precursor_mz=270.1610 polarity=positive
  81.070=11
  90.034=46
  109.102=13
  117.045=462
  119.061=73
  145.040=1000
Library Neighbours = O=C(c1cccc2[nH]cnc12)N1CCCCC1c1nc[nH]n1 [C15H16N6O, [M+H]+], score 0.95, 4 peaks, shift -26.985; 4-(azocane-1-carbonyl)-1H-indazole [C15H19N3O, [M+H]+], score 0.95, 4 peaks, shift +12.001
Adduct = [M+H]+
Formula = C16H19N3O
Fragments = 145.040 C8H5N2O+, 119.061 C7H7N2+, 117.045 C7H5N2+, 90.034 C6H4N+
Rdbe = 9
Smiles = O=C(c1ccc2[nH]cnc2c1)N1CCCC1C1CCC1
Instrument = Bruker timsTOF Pro 2
Collision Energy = 40 eV
Ccs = 165.2
